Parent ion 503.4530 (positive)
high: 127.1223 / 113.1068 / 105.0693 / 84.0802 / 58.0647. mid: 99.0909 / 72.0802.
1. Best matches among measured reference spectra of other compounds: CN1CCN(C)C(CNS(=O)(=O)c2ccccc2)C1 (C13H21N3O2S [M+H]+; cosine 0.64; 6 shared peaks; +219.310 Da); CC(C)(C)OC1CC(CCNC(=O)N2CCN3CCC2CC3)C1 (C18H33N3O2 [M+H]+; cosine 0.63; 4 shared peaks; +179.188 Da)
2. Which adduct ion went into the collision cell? [M+H]+
3. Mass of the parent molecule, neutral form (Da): 502.4471
4. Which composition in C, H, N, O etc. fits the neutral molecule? C28H54N8
5. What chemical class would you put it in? Benzene and substituted derivatives / Phenylmethylamines
6. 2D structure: c1cc(CN2CCCNCCNCCCNCC2)ccc1CN1CCCNCCNCCCNCC1
7. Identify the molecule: Plerixafor
8. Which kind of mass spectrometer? Orbitrap ID-X
9. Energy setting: NCE 60%
